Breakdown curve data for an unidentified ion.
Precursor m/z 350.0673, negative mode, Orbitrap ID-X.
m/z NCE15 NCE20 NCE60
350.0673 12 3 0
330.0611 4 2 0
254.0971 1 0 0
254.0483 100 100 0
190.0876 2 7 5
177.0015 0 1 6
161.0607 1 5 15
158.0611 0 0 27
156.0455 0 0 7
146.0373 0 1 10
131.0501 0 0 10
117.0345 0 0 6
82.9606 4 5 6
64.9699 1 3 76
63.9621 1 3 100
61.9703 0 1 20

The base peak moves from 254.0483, C11H12NO4S-, at the lowest energy to 63.9621, O2S-, at the highest.
1. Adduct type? [M-H]-
2. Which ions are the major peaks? 254.0483 C11H12NO4S-, 161.0607 C10H9O2-, 158.0611 C10H8NO-, 131.0501 C9H7O-, 64.9699 HO2S-, 63.9621 O2S-, 61.9703 NOS-
3. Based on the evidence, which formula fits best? C14H16F3NO4S
4. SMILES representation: COC(CNS(=O)(=O)CCC(F)(F)F)c1cc2ccccc2o1
